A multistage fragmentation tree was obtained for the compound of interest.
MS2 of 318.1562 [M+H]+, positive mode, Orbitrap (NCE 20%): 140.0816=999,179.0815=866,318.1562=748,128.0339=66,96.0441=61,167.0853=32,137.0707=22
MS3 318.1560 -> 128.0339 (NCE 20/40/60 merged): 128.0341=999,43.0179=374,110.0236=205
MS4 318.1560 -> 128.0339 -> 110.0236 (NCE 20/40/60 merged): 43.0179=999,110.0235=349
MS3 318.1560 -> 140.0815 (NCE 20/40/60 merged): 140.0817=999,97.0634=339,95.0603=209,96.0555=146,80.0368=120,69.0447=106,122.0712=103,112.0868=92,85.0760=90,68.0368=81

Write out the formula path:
C15H20N5O3+ -(C9H10N2O2)-> C6H10N3O+
Give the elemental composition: C15H19N5O3
Output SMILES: Cc1cc(C(=O)N2CCC(Oc3cncc(N(C)C)n3)C2)no1
